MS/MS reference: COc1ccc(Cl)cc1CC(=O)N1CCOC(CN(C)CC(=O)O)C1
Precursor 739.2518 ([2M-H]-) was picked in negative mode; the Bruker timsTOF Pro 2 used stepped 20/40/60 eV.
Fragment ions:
m/z | abundance % | assignment
369.123 | 100 | C17H22ClN2O5-
309.102 | 8 | C15H18ClN2O3-
187.109 | 52 | C8H15N2O3-
166.991 | 5 | C8H4ClO2-
CCS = 260.6
